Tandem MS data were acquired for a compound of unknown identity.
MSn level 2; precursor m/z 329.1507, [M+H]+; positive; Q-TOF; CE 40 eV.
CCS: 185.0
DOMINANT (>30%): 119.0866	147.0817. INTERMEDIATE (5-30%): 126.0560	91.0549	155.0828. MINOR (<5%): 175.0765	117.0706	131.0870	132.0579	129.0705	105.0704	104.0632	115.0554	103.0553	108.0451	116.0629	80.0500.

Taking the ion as [M+H]+, the neutral mass is 329.1507 - 1.0073 = 328.1434 Da.
10 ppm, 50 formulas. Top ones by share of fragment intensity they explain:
C15H21FN2O5 -0.1 ppm, 100%
C11H20N8O2S +1.3 ppm, 100%
C18H20N2O4 +3.4 ppm, 100%
Rather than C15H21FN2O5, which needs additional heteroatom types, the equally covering C18H20N2O4 is selected (+3.4 ppm, RDBE 10).
Interpretation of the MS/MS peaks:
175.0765 C11H11O2+, loss of C7H10N2O2
155.0828 C7H11N2O2+, loss of C11H10O2
147.0817 C10H11O+, loss of C8H10N2O3
131.0870 C10H11+, loss of C8H10N2O4
126.0560 C6H8NO2+, loss of C12H13NO2
119.0866 C9H11+, loss of C9H10N2O4
117.0706 C9H9+, loss of C9H12N2O4
91.0549 C7H7+, loss of C11H14N2O4; benzyl/tropylium
Top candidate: {3-[1-(5,6-dimethyl-2,3-dihydro-1-benzofuran-2-carbonyl)azetidin-3-yl]-1,2-oxazol-5-yl}methanol, C18H20N2O4, SMILES C1C(c2cc(CO)on2)CN1C(=O)C1Cc2cc(C)c(C)cc2O1
